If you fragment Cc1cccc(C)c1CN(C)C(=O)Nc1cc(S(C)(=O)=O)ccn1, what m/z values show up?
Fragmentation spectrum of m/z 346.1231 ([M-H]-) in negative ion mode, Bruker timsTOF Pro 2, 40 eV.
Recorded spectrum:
171.023 ... 1000 (C6H7N2O2S-)
273.070 ... 567
209.107 ... 432
226.028 ... 169 (C8H8N3O3S-)
133.042 ... 153
155.999 ... 132 (C5H4N2O2S-)
225.101 ... 109
107.065 ... 71
Ion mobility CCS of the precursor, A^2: 188.3
